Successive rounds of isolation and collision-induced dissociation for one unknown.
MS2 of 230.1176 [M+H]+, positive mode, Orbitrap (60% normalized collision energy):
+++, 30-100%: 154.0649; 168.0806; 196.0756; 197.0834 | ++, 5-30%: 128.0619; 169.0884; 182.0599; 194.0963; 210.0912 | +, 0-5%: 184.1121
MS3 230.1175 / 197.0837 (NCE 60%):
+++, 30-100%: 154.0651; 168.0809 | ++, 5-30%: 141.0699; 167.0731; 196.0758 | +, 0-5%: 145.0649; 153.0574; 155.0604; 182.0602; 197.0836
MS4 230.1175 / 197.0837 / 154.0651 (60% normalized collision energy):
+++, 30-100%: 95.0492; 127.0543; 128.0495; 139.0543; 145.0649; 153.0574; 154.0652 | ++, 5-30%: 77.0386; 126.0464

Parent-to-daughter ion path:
C14H16NO2+, minus CH5O gives C13H11NO+, minus C2H3O gives C11H8N+
MolecularFormula: C14H15NO2
Structure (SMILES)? c1(C)ccc(C)n1-c1ccc(C)cc1C(=O)O
What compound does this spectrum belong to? 2-(2,5-dimethyl-1H-pyrrol-1-yl)-5-methylbenzoic acid
